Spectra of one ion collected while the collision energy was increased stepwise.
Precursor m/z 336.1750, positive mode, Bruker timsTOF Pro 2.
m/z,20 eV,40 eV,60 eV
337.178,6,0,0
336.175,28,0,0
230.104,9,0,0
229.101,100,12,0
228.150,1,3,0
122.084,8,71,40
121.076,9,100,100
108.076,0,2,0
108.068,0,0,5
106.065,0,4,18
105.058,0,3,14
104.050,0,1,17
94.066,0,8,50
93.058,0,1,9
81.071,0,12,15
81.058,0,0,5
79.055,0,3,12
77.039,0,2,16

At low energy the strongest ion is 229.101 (C10H17N2O2S+), but at high energy 121.076 (C7H9N2+) outgrows it.
Adduct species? [M+H]+. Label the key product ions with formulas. 229.101 C10H17N2O2S+; 122.084 C7H10N2+; 121.076 C7H9N2+; 106.065 C7H8N+; 105.058 C7H7N+; 104.050 C7H6N+; 94.066 C6H8N+; 81.071 C6H9+. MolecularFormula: C17H25N3O2S. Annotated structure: CCCS(=O)(=O)Nc1cccc(NC2CCCC(C#N)C2)c1C. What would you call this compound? N-{3-[(3-cyanocyclohexyl)amino]-2-methylphenyl}propane-1-sulfonamide.
